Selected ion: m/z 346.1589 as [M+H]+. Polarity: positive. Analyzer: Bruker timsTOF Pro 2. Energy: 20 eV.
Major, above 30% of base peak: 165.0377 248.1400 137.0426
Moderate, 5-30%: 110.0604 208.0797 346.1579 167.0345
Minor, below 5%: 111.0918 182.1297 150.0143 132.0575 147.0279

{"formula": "C18H23N3O2S", "smiles": "Cc1ccc(C2CC2C(=O)NC(C)c2nc(C3CCCC3)no2)s1"}
